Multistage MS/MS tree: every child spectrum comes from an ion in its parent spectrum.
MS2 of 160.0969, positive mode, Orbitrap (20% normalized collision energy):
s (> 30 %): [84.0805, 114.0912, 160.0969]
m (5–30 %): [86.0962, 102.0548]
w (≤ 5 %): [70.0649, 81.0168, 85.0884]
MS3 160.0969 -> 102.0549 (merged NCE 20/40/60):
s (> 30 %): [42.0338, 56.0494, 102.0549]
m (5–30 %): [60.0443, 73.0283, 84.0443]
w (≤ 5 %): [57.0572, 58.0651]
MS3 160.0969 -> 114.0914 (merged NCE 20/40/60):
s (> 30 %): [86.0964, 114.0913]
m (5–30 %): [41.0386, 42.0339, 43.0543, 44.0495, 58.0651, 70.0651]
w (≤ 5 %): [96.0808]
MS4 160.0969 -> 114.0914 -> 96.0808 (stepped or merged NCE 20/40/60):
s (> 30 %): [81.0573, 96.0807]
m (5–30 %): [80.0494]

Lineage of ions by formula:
C7H14NO3+ -(C3H6O)-> C4H8NO2+
C7H14NO3+ -(CH2O2)-> C6H12NO+ -(H2O)-> C6H10N+
Adduct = [M+H]+
Formula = C7H13NO3
Smiles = CC1CN(C)CC(C(=O)O)O1
